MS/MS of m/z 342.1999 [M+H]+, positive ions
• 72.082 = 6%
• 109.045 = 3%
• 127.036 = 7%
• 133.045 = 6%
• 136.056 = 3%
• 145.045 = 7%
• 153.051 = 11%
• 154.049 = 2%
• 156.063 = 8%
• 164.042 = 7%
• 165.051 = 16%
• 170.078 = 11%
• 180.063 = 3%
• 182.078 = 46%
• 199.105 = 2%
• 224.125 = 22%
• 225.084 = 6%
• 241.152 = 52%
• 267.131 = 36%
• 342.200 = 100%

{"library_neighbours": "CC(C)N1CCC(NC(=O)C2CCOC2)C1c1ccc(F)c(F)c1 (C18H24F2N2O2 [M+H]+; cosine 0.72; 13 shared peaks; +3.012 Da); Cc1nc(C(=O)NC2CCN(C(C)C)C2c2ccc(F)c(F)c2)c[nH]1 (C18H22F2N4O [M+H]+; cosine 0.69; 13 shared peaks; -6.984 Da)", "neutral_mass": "341.1915", "candidate_formulas": "C17H25F2N3O2 (+3.3 ppm), C10H28N7O4P (-4.1 ppm), C13H32N3O3PS (+7.1 ppm); 29 CHNOPSFCl formulas within 10 ppm", "formula": "C17H25F2N3O2", "fragments": "267.131 C14H17F2N2O+, 241.152 C13H19F2N2+, 224.125 C13H16F2N+, 182.078 C10H10F2N+, 165.051 C10H7F2+", "smiles": "CC(C)N1CCC(NC(=O)NCCCO)C1c1ccc(F)c(F)c1", "instrument": "Bruker timsTOF Pro 2", "collision_energy": "stepped 20/40/60 eV", "ccs": "182.7"}
